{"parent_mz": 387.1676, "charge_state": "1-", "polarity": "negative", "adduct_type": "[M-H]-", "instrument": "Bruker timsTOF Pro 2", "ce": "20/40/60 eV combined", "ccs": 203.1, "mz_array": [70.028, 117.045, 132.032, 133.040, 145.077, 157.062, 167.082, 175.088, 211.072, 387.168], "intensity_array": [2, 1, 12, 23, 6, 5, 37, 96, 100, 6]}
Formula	C19H24N4O5
Groups	carboxylic acid; amide; lactam; benzene ring; piperazine; imidazole
Smiles	O=C(O)CC1C(=O)NCCN1C(=O)CCn1c(=O)n(CCC)c2ccccc21
